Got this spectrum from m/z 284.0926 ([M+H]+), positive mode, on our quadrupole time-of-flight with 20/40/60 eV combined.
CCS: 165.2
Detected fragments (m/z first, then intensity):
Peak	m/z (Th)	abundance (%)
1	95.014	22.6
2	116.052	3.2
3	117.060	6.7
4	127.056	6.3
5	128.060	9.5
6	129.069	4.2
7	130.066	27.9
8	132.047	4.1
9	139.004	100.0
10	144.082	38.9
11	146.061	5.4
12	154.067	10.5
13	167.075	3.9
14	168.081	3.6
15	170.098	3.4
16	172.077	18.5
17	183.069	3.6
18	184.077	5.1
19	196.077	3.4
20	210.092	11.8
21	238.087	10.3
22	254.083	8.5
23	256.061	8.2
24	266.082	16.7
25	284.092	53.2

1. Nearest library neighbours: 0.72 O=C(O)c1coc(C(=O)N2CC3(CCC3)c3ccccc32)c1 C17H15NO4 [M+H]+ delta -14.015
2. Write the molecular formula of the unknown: C16H13NO4
3. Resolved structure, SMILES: O=C(O)c1ccc(C(=O)N2CC3(CC3)c3ccccc32)o1
